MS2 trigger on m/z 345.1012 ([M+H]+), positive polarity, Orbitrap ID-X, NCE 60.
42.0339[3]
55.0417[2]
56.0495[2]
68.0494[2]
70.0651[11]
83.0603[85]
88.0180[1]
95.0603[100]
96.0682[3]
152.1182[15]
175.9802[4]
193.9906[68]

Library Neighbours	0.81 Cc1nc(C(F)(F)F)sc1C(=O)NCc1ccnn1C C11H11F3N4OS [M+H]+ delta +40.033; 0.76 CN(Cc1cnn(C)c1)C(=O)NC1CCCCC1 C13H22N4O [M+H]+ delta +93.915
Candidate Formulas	C11H23Cl2N4O2P (+1.0 ppm), C16H16N4O3S (-1.1 ppm), C12H20F3N2O2PS (+1.2 ppm), C18H17ClF4 (-4.6 ppm); 44 CHNOPSFCl formulas within 5 ppm
Formula	C16H16N4O3S
Fragments	193.9906 C8H4NO3S+; 175.9802 C8H2NO2S+; 152.1182 C8H14N3+; 95.0603 C5H7N2+; 83.0603 C4H7N2+; 70.0651 C4H8N+
Rdbe	11
Smiles	Cn1nccc1CN(C(=O)c1cc2scc(C(=O)O)c2[nH]1)C1CC1
